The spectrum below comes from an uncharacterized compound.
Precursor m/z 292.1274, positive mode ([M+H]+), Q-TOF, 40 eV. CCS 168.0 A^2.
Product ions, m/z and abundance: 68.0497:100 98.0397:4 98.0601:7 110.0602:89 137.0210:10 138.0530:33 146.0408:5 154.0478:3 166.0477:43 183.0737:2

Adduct [M+H]+ -> M = 292.1274 - 1.0073 = 291.1201 Da
Elemental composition C12H16F3N3O2 (+2.3 ppm, RDBE 5), picked from 20 formulas within 10 ppm.
Identify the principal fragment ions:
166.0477 C6H7F3NO+, loss of C6H10N2O
138.0530 C5H7F3N+, loss of C7H10N2O2
137.0210 C5H4F3O+, loss of C7H13N3O
110.0602 C6H8NO+, loss of C6H9F3N2O
68.0497 C4H6N+, loss of C8H11F3N2O2
Suggested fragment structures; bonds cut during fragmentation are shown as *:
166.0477 *C(=O)C1CNCC1C(F)(F)F
138.0530 *C1CNCC1C(F)(F)F
110.0602 *Cc1c(C)noc1C
68.0497 *C1CNCC1*
All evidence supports C12H16F3N3O2 with the connectivity Cc1noc(C)c1CNC(=O)C1CNCC1C(F)(F)F.
